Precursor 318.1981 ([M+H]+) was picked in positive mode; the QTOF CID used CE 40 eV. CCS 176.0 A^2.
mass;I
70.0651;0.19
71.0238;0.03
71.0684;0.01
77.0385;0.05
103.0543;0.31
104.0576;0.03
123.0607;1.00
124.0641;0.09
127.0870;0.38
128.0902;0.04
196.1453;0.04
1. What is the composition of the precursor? C18H25FN3O+
2. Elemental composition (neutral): C18H24FN3O
3. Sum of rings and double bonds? 8
4. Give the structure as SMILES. CC(c1ccccc1F)N(Cc1nnc(C(C)(C)C)o1)C1CC1
